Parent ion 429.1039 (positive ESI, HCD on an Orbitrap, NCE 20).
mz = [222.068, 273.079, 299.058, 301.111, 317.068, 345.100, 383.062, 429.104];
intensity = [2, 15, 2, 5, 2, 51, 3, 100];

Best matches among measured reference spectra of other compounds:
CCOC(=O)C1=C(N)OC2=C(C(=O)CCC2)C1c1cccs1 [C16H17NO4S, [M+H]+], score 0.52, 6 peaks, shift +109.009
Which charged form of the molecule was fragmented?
[M+H]+
Neutral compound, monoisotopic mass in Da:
428.0961
Which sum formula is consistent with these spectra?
C22H21ClN2O3S
SMILES:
CCOC(=O)C1=C(N)N(c2ccc(Cl)cc2)C2=C(C(=O)CCC2)C1c1cccs1
